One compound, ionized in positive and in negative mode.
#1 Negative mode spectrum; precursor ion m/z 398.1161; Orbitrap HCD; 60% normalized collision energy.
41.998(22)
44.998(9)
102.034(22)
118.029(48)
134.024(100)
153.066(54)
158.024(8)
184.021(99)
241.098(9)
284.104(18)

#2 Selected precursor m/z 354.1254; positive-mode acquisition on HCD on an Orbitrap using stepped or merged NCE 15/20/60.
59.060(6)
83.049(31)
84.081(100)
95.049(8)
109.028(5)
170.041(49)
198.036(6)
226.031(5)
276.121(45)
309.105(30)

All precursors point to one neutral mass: 353.1179 from 398.1161 as [M+HCOO]-, 353.1181 from 354.1254 as [M+H]+.
Question: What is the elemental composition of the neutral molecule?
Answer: C16H17F2N3O4
Question: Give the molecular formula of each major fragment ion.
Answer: from the [M+HCOO]- precursor, 153.066 C7H9N2O2-; 134.024 C7H4NO2-; 118.029 C7H4NO-; 102.034 C7H4N-; 41.998 CNO-
Question: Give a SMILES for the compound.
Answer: c1ccc2c(c1)N(CC(=O)NC1(C(N)=O)CCCC1)C(=O)C(F)(F)O2
